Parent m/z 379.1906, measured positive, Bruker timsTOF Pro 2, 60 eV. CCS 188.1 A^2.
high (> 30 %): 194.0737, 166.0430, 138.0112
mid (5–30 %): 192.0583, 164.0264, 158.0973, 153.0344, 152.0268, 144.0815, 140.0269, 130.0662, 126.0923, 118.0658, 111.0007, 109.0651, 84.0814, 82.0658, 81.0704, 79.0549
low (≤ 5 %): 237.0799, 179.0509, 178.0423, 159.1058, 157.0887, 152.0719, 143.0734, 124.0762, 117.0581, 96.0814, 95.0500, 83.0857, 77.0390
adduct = [M+H]+
formula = C19H27ClN4O2
rdbe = 8
smiles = N1(c2ccccc2Cl)CCCC(NC(=O)N2CCC(CC(N)=O)CC2)C1
